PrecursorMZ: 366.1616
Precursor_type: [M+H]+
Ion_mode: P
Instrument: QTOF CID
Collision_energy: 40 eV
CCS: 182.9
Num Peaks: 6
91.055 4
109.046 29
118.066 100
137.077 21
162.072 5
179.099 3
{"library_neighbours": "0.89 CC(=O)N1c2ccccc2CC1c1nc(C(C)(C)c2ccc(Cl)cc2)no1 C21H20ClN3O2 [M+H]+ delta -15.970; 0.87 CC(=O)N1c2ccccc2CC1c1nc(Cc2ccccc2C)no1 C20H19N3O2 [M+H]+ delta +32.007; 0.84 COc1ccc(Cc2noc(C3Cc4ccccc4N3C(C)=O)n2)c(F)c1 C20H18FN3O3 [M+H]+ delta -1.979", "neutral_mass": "365.1540", "formula": "C21H20FN3O2", "fragments": "179.099 C10H12FN2+, 137.077 C9H10F+, 109.046 C7H6F+", "smiles": "CC(=O)N1c2ccccc2CC1c1nc(C(C)(C)c2cccc(F)c2)no1"}
